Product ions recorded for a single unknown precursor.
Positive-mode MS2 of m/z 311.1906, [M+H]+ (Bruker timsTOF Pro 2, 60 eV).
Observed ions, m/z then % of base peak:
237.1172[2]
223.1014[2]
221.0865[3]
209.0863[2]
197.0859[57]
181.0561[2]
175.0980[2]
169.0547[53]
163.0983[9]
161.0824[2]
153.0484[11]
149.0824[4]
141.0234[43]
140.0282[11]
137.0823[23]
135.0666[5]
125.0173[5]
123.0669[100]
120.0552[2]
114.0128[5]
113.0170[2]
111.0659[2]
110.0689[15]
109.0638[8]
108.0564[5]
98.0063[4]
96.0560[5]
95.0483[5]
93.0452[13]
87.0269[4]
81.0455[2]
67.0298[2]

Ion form [M+H]+; neutral M computed as 311.1906 - 1.0073 = 310.1833.
20 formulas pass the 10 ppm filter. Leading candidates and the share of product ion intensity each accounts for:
C15H26N4OS +1.9 ppm, 96%
C14H28ClFN2O2 +3.2 ppm, 48%
C12H24F2N4O3 +5.4 ppm, 47%
C15H23FN4O2 +9.1 ppm, 88%
The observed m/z 87.0269 matches C4H7S+, which is contained in C15H26N4OS and absent from C15H23FN4O2.
Going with C15H26N4OS here - most fragments fit it, +1.9 ppm off, RDBE 5.
Peak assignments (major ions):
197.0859 C8H13N4S+, loss of C7H14O
169.0547 C6H9N4S+, loss of C9H18O
163.0983 C8H11N4+, loss of C7H16OS
137.0823 C6H9N4+, loss of C9H18OS
123.0669 C5H7N4+, loss of C10H20OS
96.0560 C4H6N3+, loss of C11H21NOS
95.0483 C6H7O+, loss of C9H20N4S
The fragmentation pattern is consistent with CC(C)(C)CC(CO)Nc1cc(N2CCSCC2)ncn1, formula C15H26N4OS.
Why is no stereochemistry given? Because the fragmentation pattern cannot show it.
